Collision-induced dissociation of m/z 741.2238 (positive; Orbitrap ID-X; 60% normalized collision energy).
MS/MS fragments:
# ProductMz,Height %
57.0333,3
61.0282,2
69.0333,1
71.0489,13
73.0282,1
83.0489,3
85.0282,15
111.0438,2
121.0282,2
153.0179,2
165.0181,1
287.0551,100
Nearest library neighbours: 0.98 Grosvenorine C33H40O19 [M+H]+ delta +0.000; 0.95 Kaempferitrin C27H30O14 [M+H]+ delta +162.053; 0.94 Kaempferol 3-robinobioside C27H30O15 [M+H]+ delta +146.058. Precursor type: [M+H]+. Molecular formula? C33H40O19. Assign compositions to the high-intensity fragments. 287.0551 C15H11O6+; 85.0282 C4H5O2+; 83.0489 C5H7O+; 71.0489 C4H7O+. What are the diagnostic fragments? 153.0179 = flavonoid A-ring RDA ion (1,3A+). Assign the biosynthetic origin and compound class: Shikimates and Phenylpropanoids > Flavonoids > Flavonols. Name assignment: Clitorin. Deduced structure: CC1OC(OCC2OC(Oc3c(-c4ccc(O)cc4)oc4cc(O)cc(O)c4c3=O)C(OC3OC(C)C(O)C(O)C3O)C(O)C2O)C(O)C(O)C1O. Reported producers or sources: Lysimachia nummularia, Lysimachia fortunei and 12 more.
